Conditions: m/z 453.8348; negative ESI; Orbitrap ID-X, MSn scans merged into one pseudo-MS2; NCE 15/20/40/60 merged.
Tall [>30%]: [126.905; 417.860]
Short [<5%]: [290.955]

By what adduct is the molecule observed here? [M+Cl]-. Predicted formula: C12H7I2N. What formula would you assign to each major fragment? 417.860 C12H6I2N-; 290.955 C12H6IN-; 126.905 I-. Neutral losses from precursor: ClH (hydrogen chloride) to 417.860. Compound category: Indoles and derivatives. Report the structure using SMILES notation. Ic1ccc2[nH]c3ccc(I)cc3c2c1. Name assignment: 3,6-Diiodo-9H-carbazole. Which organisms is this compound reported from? Kyrtuthrix maculans.
